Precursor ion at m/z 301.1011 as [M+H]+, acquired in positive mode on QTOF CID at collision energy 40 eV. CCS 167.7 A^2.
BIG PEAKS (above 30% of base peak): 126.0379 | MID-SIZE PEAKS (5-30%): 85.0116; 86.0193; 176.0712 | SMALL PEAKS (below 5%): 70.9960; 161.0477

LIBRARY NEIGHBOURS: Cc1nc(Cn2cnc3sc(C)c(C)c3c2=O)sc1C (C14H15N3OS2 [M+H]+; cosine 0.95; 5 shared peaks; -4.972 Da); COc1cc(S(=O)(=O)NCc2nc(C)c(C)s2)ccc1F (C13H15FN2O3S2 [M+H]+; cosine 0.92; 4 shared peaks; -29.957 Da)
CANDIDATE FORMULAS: C16H16N2O2S (+1.9 ppm), C13H14F6O (-3.5 ppm), C21H13FO (-4.1 ppm), C12H16N2O7 (-6.4 ppm), C16H13FN2O3 (+9.3 ppm); 48 CHNOPSFCl formulas within 10 ppm
FORMULA: C16H16N2O2S
SMILES: c1(COc2ccnc3cc(OC)ccc23)nc(C)c(C)s1
NAME: 4-[(4,5-dimethyl-1,3-thiazol-2-yl)methoxy]-7-methoxyquinoline
